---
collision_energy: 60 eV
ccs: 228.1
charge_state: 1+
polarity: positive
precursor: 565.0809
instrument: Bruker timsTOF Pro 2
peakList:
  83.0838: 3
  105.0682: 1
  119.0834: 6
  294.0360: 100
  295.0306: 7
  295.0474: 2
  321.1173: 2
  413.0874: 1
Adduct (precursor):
[2M+Na]+
Formula:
C12H8F3NO3
